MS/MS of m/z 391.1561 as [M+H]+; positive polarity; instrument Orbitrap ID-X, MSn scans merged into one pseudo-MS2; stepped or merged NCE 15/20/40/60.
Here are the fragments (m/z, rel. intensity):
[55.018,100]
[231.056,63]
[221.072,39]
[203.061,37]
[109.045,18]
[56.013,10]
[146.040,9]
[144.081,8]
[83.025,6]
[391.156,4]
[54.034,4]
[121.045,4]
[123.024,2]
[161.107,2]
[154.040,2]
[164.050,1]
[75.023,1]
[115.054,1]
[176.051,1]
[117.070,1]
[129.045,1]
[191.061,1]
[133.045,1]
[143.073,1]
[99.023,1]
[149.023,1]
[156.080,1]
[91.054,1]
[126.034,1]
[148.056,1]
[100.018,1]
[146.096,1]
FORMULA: C22H19FN4O2
DIAGNOSTIC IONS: 109.045 = fluorobenzyl
GROUPS: amide; benzene ring; indole; pyrimidine; aryl fluoride
SMILES: O=C(Cn1cnc(-c2ccc(F)cc2)cc1=O)NCCc1c[nH]c2ccccc12
